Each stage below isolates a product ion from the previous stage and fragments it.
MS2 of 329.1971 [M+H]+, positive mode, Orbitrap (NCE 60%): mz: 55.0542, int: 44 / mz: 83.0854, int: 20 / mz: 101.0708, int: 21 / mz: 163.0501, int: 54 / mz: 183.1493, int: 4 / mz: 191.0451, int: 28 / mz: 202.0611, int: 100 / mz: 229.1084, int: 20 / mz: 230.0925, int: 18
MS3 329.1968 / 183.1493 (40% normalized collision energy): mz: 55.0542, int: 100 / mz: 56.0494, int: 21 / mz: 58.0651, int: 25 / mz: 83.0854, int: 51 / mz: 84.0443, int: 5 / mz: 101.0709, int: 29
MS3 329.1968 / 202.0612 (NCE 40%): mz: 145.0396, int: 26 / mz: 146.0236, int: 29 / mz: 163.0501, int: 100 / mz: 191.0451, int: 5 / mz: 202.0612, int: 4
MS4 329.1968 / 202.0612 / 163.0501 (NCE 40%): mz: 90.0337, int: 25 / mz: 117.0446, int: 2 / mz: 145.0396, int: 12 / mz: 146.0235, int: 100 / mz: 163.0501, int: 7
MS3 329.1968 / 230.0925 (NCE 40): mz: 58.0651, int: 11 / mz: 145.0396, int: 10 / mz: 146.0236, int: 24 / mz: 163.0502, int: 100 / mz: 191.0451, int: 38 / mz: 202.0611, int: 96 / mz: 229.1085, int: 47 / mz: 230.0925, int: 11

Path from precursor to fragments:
C18H25N4O2+, minus C8H6N2O gives C10H19N2O+
C18H25N4O2+, minus C8H17N gives C10H8N3O2+, minus C2HN gives C8H7N2O2+
C18H25N4O2+, minus C6H13N gives C12H12N3O2+
Which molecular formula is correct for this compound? C18H24N4O2
Predicted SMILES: O=C(NCCCNC1CCCCC1)c1nc(=O)c2ccccc2[nH]1
